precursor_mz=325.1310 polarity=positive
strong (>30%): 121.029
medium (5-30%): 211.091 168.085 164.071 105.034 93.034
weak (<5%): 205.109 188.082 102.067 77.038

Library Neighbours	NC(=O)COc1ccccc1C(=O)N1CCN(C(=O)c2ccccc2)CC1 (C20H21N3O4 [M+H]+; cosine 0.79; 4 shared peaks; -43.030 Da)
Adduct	[M+H]+
Candidate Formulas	C13H24O7S (-1.7 ppm), C9H18ClFN8O2 (+3.7 ppm), C17H16N4O3 (+4.6 ppm), C9H17F5N4O3 (+5.1 ppm); 48 CHNOPSFCl formulas within 10 ppm
Formula	C17H16N4O3
Smiles	O=C(NCCNc1noc(-c2ccccc2)n1)c1ccc(O)cc1
Instrument	Bruker timsTOF Pro 2
Collision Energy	40 eV
Ccs	180.4
